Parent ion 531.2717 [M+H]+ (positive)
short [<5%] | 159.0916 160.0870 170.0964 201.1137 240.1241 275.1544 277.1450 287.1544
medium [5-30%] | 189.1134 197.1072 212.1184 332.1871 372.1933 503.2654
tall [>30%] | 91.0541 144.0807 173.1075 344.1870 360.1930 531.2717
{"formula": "C30H30N10", "diagnostic_ions": "91.0541 = benzyl/tropylium", "smiles": "c1(CN(Cc2cn(Cc3ccccc3)nn2)Cc2cn(Cc3ccccc3)nn2)cn(Cc2ccccc2)nn1", "instrument": "Orbitrap ID-X", "collision_energy": "20% (normalized)"}
